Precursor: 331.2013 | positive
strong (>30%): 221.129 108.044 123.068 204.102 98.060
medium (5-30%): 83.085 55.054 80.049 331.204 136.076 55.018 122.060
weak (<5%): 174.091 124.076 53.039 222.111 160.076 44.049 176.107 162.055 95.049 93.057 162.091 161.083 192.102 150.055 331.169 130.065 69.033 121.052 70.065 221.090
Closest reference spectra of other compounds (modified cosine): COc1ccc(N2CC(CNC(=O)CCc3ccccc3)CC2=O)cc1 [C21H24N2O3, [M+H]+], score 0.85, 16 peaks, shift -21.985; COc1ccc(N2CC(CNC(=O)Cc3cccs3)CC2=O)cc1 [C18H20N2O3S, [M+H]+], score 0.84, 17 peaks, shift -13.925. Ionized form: [M+H]+. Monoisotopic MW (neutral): 330.1943. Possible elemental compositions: C17H28F2N2S (-0.3 ppm), C19H26N2O3 (-1.0 ppm), C13H27N6O2P (+2.2 ppm), C12H23FN8O2 (+3.7 ppm); 15 CHNOPSFCl formulas within 5 ppm. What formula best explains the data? C19H26N2O3. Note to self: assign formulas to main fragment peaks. 221.129 C12H17N2O2+, 204.102 C12H14NO2+, 123.068 C7H9NO+, 108.044 C6H6NO+, 98.060 C5H8NO+. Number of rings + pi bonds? 8. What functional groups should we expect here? amide; lactam; methoxy; benzene ring. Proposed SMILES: C(=O)(NCC1CC(=O)N(c2ccc(OC)cc2)C1)C1CCCCC1. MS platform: Orbitrap ID-X, MSn scans merged into one pseudo-MS2. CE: stepped or merged NCE 20/30/40/60.
